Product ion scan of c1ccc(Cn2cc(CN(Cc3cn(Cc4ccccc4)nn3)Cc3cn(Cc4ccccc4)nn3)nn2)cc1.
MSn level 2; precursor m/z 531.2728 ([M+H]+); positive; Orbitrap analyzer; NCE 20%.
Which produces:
91.054 : 100% C7H7+
144.081 : 50%
159.092 : 5%
170.096 : 5%
173.107 : 32%
189.113 : 14% C10H13N4+
197.107 : 6%
212.118 : 18%
275.154 : 4%
287.154 : 4%
332.187 : 16%
344.187 : 54%
360.193 : 53% C20H22N7+
372.193 : 6% C21H22N7+
503.265 : 28%
531.272 : 64% C30H31N10+
